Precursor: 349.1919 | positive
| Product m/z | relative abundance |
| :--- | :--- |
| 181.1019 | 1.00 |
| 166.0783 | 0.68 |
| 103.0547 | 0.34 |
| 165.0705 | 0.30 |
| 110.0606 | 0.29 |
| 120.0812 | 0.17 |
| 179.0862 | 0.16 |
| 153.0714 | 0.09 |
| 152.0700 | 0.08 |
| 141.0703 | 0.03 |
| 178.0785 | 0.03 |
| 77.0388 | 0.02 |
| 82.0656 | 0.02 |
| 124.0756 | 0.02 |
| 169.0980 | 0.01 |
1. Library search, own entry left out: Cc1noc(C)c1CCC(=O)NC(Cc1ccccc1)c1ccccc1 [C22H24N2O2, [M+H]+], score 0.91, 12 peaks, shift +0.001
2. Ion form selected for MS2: [M+H]+
3. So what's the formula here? C22H24N2O2
4. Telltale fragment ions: 77.0388 = phenyl
5. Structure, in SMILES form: C(CNC(=O)CCc1c(C)noc1C)(c1ccccc1)c1ccccc1
6. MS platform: Bruker timsTOF Pro 2
7. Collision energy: 40 eV
8. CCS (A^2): 181.6
